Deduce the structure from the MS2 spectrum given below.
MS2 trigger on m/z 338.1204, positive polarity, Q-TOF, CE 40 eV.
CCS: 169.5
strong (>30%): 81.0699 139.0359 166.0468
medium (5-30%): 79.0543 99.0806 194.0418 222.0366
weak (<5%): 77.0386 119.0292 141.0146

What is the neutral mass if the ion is [M+H]+? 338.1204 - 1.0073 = 337.1131 Da.
Of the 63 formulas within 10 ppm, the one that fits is C17H17F2NO4 (+1.7 ppm, RDBE 9).
Fragment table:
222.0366 C11H6F2NO2+, loss of C6H12O2
194.0418 C10H6F2NO+, loss of C7H12O3
166.0468 C9H6F2N+, loss of C8H12O4
99.0806 C6H11O+, loss of C11H7F2NO3
81.0699 C6H9+, loss of C11H9F2NO4
79.0543 C6H7+, loss of C11H11F2NO4
77.0386 C6H5+, loss of C11H13F2NO4; phenyl
Cleaved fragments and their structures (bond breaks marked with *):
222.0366 *C(=O)Cc1coc(-c2ccc(F)c(F)c2)n1
194.0418 *Cc1coc(-c2ccc(F)c(F)c2)n1
99.0806 *CC1CCCCO1
The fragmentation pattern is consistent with O(CC1CCCCO1)C(=O)Cc1coc(-c2ccc(F)c(F)c2)n1, formula C17H17F2NO4.
